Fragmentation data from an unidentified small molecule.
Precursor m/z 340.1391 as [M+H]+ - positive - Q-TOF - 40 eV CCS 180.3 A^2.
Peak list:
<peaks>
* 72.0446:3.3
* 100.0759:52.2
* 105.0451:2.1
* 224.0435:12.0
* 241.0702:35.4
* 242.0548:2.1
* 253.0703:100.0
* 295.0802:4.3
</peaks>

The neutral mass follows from [M+H]+ as 340.1391 - 1.0073 = 339.1318 Da.
10 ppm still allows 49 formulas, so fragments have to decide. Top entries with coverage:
C15H16F3N5O +3.3 ppm, 100%
C17H17N5O3 -3.9 ppm, 100%
C13H21N7S2 +5.4 ppm, 100%
C18H15F2N5 +6.7 ppm, 100%
C11H23FN5O2PS +7.1 ppm, 100%
Spectrum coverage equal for C15H16F3N5O and C17H17N5O3. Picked C15H16F3N5O, +3.3 ppm, RDBE 9.
Interpretation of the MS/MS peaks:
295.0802 C13H10F3N4O+, loss of dimethylamine or ethylamine (C2H7N)
253.0703 C11H8F3N4+, loss of C4H9NO
241.0702 C10H8F3N4+, loss of C5H9NO
224.0435 C10H5F3N3+, loss of C5H12N2O
100.0759 C5H10NO+, loss of C10H7F3N4
72.0446 C3H6NO+, loss of C12H11F3N4
Which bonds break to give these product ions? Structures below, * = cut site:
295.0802 *C(=O)CCNc1cc(C(F)(F)F)nc(-c2cccnc2)n1
253.0703 *CNc1cc(C(F)(F)F)nc(-c2cccnc2)n1
241.0702 *Nc1cc(C(F)(F)F)nc(-c2cccnc2)n1
224.0435 *c1cc(C(F)(F)F)nc(-c2cccnc2)n1
The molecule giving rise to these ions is CN(C)C(=O)CCNc1cc(C(F)(F)F)nc(-c2cccnc2)n1 (C15H16F3N5O).
